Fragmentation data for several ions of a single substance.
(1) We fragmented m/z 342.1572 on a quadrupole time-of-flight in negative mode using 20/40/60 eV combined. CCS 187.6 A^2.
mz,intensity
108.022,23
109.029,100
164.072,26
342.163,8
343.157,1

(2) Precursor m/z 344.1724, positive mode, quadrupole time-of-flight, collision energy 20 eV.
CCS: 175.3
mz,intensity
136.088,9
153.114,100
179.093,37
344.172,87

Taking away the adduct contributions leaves 343.1645 from 342.1572 as [M-H]-; 343.1651 from 344.1724 as [M+H]+.
FORMULA	C17H21N5O3
FRAGMENTS	from the [M-H]- precursor, 164.072 C9H10NO2-; 109.029 C6H5O2-
SMILES	O=C(NCc1nnc2n1CCCC2)NCC1COc2ccccc2O1
